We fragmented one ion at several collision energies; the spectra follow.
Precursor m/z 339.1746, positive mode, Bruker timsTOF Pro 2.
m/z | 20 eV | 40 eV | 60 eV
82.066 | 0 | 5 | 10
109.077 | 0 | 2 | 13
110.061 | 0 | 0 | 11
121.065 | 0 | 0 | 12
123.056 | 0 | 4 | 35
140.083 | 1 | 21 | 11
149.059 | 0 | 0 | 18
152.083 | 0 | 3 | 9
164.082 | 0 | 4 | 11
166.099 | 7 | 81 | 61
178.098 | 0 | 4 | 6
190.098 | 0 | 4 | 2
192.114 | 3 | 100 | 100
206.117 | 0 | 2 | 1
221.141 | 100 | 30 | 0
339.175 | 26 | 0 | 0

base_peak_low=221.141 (C11H17N4O+); base_peak_high=192.114 (C10H14N3O+)
ADDUCT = [M+H]+
FRAGMENTS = 221.141 C11H17N4O+; 192.114 C10H14N3O+; 166.099 C8H12N3O+; 164.082 C8H10N3O+; 140.083 C6H10N3O+; 123.056 C6H7N2O+
FORMULA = C15H20F2N6O
SMILES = COc1cc(C)nc(N2CCN(Cc3nccn3C(F)F)CC2)n1
